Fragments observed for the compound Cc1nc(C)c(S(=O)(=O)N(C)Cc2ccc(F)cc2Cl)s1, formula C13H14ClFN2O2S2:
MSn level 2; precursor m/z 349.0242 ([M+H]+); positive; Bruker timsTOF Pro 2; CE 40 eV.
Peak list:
strong (over 30%): m/z 113.030 / 143.006 [C7H5ClF+] / 205.011 [C6H9N2O2S2+]
medium (5 to 30%): m/z 70.996 / 112.022 [C5H6NS+] / 127.033 / 141.049 / 142.056 / 177.999 [C5H8NO2S2+] / 349.025 [C13H15ClFN2O2S2+]
weak (up to 5%): m/z 72.004 / 101.030 / 138.072 [C8H9FN+] / 172.033 [C8H8ClFN+] / 176.992 / 207.027
